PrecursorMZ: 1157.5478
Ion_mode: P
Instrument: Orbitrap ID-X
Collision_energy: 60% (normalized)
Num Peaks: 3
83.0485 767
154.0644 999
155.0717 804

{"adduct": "[M+NH4]+", "formula": "C20H14I6N2O6", "name": "Iodipamide", "smiles": "c1(I)cc(I)c(NC(=O)CCCCC(=O)Nc2c(I)cc(I)c(C(=O)O)c2I)c(I)c1C(=O)O"}
